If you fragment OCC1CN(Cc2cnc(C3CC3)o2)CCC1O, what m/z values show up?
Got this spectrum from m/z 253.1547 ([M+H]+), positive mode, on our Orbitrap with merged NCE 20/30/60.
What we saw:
mass;RA
67.0539;4
68.0491;23
94.0647;42
122.0596;100
253.1547;4
